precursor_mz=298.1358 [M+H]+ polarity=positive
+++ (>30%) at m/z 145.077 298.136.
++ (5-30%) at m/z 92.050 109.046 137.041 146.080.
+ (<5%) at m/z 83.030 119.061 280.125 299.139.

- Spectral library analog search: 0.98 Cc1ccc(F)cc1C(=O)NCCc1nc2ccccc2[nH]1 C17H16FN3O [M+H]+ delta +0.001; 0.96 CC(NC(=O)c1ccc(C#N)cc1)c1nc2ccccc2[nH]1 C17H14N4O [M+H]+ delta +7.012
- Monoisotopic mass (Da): 297.1277
- Which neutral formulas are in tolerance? C17H16FN3O (+2.6 ppm), C16H21ClFNO (-3.5 ppm), C9H15N9O3 (-4.2 ppm), C9H20FN5O3S (+4.8 ppm), C11H18F3N3O3 (-5.1 ppm); 25 CHNOPSFCl formulas within 10 ppm
- What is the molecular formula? C17H16FN3O
- Which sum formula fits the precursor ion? C17H17FN3O+
- What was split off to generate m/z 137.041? C9H11N3
- Structure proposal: c1cccc2[nH]c(CCNC(=O)c3ccc(C)c(F)c3)nc12
- Instrument: Bruker timsTOF Pro 2
- Collision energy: 20/40/60 eV combined
- CCS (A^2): 172.9
